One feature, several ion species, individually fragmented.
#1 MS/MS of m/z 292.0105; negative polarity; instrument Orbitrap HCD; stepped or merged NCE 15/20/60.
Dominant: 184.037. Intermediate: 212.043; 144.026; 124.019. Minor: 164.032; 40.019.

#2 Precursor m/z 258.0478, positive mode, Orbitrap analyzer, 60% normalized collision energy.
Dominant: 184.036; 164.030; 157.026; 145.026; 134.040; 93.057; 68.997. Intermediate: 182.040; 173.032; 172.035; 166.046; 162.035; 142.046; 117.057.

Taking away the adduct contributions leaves 257.0411 from 292.0105 as [M+Cl]-, 257.0405 from 258.0478 as [M+H]+.
{"formula": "C10H6F3N3O2", "fragments": "from the [M+Cl]- precursor, 212.043 C9H5F3N3-", "smiles": "O=C(O)c1cn(-c2cccc(C(F)(F)F)c2)nn1"}
